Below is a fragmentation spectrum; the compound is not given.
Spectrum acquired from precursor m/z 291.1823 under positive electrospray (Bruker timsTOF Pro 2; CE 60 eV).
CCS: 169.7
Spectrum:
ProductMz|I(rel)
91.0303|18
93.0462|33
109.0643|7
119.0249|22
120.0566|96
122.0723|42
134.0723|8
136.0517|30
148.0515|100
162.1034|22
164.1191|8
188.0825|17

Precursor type [M+H]+; M(neutral) = 291.1823 - 1.0073 = 290.1750 Da.
Within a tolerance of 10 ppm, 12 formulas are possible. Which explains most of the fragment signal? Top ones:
C8H22N10S +0.2 ppm, 12%
C15H22N4O2 +2.6 ppm, 88%
C10H23ClN8 +5.5 ppm, 14%
C8H19FN10O +7.9 ppm, 32%
C10H20F2N8 -9.9 ppm, 14%
Fragment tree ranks C15H22N4O2 first (+2.6 ppm, RDBE 7).
Explained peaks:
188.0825 C10H10N3O+, loss of C5H13NO
162.1034 C9H12N3+, loss of C6H11NO2
148.0515 C7H6N3O+, loss of C8H17NO
136.0517 C6H6N3O+, loss of C9H17NO
122.0723 C6H8N3+, loss of C9H15NO2
120.0566 C6H6N3+, loss of C9H17NO2
119.0249 C6H3N2O+, loss of C9H20N2O
93.0462 C5H5N2+, loss of C10H18N2O2
91.0303 C5H3N2+, loss of C10H20N2O2
Annotation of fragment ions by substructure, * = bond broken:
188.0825 *C(=O)Nc1cccnc1N1CCCC1
162.1034 *Nc1cccnc1N1CCCC1
148.0515 *CNC(=O)Nc1cccnc1*
136.0517 *NC(=O)Nc1cccnc1*
The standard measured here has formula C15H22N4O2 and structure O=C(NCC1CCCO1)Nc1cccnc1N1CCCC1.
